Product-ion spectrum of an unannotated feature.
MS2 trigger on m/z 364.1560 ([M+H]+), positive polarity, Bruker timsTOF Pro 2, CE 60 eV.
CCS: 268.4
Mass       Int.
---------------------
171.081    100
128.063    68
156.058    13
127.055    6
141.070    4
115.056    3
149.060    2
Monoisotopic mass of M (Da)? 363.1471
Precursor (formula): C22H22NO4+
Can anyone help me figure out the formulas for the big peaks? 171.081 C12H11O+; 156.058 C11H8O+; 141.070 C11H9+; 128.063 C10H8+; 127.055 C10H7+
Annotate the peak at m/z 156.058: C11H8O+
Lost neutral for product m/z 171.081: C10H11NO3
Give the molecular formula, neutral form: C22H21NO4
How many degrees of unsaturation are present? 13
Contained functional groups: amide; methoxy; benzene ring
Report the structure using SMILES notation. COc1ccc2cc(CNC(=O)C3Oc4ccccc4OC3C)ccc2c1
